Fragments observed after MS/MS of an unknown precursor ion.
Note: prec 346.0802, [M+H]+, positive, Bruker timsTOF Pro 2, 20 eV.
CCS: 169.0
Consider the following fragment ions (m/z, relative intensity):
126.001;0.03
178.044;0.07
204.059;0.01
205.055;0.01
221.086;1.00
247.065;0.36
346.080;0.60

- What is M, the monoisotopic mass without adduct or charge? 345.0718
- What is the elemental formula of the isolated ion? C15H16N5OS2+
- Peak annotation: 247.065 C11H11N4OS+, 221.086 C10H13N4S+, 178.044 C8H8N3S+
- Propose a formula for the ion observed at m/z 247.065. C11H11N4OS+
- Anyone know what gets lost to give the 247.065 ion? C4H5NS
- Assigned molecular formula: C15H15N5OS2
- How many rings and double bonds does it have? 11
- Please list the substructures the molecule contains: urea, piperazine, thiophene, pyrimidine
- Identify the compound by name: 4-{thieno[2,3-d]pyrimidin-4-yl}-N-(thiophen-3-yl)piperazine-1-carboxamide
- Give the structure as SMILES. O=C(Nc1ccsc1)N1CCN(c2ncnc3sccc23)CC1
